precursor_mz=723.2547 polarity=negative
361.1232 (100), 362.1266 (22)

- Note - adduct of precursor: [2M-H]-
- Predicted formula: C18H22N2O4S
- Note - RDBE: 9
- Instrument: Bruker timsTOF Pro 2
- Energy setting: 20 eV
- Collision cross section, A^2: 256.0
